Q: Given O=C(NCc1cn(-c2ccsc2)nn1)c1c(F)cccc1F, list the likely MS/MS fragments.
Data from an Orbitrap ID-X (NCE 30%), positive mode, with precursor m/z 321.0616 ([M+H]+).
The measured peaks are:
<x>109.0106 136.0215 141.0145 154.0320 158.0411 194.0412 321.0615</x>
<rel>63 100 19 5 11 8 3</rel>
<assignment>"" "" "C7H3F2O+" "" "C7H6F2NO+" "" "C14H11F2N4OS+"</assignment>
